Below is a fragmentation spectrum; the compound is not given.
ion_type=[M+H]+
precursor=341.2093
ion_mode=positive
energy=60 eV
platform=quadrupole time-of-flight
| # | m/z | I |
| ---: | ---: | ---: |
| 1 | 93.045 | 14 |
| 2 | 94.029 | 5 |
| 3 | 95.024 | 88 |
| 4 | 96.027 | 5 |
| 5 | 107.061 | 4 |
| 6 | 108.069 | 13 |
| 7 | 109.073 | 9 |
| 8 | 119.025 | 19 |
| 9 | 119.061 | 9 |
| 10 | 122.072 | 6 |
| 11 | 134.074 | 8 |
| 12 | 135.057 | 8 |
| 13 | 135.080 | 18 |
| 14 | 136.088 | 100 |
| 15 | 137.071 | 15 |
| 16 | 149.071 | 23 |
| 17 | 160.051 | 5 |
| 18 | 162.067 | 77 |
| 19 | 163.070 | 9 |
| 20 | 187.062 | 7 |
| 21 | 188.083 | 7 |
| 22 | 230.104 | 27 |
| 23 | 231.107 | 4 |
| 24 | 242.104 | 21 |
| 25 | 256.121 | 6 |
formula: C18H24N6O
groups: amide, tertiary amine, pyridine, piperazine, pyrazole
smiles: CN1CCN(c2ccc(NC(=O)c3cnn(CC4CC4)c3)cn2)CC1
name: 1-(cyclopropylmethyl)-N-[6-(4-methylpiperazin-1-yl)pyridin-3-yl]-1H-pyrazole-4-carboxamide
